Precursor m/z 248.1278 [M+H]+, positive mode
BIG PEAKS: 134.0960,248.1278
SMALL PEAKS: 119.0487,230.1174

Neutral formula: C14H17NO3
Formula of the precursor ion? C14H18NO3+
Peak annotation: 134.0960 C9H12N+
What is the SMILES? Cc1ccc(N2CC(C(=O)O)CCC2=O)cc1C
Assigned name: 1-(3,4-dimethylphenyl)-6-oxopiperidine-3-carboxylic acid
MS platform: Orbitrap ID-X
Collision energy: NCE 20%
